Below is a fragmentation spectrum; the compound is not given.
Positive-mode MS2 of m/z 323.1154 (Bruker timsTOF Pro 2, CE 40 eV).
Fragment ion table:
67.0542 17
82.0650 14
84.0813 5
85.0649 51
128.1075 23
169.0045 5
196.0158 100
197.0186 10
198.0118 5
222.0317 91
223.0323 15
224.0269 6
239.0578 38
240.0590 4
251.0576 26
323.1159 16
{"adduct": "[M+H]+", "formula": "C12H17F3N4OS", "rdbe": "5", "smiles": "n1nc(C(F)(F)F)sc1N1CCN(CC2CCCO2)CC1"}
